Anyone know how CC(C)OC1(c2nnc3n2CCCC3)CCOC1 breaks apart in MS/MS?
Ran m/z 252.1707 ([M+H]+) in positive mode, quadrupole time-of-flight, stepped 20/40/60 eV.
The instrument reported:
```text
82.0405=56
83.0481=37
87.0445=48
96.0560=31
122.0355=29
122.0723=44
123.0795=40
124.0875=493
136.0873=22
150.0667=21
150.1033=162
162.1038=42
192.1142=639
210.1245=100
252.1712=999
```
CCS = 156.4
